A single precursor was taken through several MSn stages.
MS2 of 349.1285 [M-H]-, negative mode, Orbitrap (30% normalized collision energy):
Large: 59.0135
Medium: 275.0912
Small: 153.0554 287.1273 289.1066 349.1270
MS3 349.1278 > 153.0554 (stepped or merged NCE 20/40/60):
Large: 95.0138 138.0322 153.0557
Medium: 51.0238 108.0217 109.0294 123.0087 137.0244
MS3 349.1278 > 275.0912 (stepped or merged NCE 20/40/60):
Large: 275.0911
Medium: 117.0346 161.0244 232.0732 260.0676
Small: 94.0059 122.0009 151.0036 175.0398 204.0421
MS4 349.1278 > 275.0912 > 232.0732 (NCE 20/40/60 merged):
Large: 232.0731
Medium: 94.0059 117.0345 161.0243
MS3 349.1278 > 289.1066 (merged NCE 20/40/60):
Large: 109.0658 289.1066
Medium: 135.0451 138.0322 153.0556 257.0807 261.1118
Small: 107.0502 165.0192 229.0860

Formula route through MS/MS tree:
C18H21O7- -(C3H6O2)-> C15H15O5- -(C2H3O)-> C13H12O4-
C18H21O7- -(C2H4O2)-> C16H17O5-
Formula	C18H22O7
Smiles	c1c(OC)cc2oc(CC(O)CCCCC(=O)O)cc(=O)c2c1OC
